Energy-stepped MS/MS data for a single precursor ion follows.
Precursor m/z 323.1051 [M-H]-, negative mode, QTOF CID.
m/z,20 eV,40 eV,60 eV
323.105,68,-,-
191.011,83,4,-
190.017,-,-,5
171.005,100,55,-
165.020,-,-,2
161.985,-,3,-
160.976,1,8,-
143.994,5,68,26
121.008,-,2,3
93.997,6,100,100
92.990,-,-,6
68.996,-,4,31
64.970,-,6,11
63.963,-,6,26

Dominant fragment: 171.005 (C3H5F2N2O2S-) at low energy, 93.997 (CH4NO2S-) at high energy.
Give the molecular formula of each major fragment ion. 171.005 C3H5F2N2O2S-; 143.994 C2H4F2NO2S-; 93.997 CH4NO2S-; 68.996 CF3-; 64.970 HO2S-; 63.963 O2S-
Best-fit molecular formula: C13H19F3N2O2S
In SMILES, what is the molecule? Cc1ccc(CC(C)N(C)S(=O)(=O)NCC(F)(F)F)cc1
